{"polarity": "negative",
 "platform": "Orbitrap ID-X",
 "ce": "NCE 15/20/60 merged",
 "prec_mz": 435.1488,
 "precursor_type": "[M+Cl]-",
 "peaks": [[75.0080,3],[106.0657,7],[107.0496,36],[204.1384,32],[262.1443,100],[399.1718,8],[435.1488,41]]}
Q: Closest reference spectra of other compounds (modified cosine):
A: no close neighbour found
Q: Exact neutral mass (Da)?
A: 400.1798
Q: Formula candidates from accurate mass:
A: C22H25FN2O4 (-1.1 ppm), C16H26FN6O3P (+1.5 ppm), C16H31Cl2FN4O2 (-3.5 ppm); 53 CHNOPSFCl formulas within 5 ppm
Q: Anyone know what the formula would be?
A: C22H25FN2O4
Q: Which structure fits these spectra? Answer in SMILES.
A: O=C(COc1cccc(C)c1)NC1CCCC(OC(=O)Nc2ccc(F)cc2)C1
